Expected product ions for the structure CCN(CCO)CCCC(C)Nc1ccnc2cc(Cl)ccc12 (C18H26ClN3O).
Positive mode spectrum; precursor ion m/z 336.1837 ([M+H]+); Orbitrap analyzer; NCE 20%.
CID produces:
strong (>30%): 247.100 [C14H16ClN2+] 336.184 [C18H27ClN3O+]
medium (5-30%): 158.154 [C9H20NO+]
weak (<5%): 90.091 [C4H12NO+] 164.026 [C9H7ClN+]
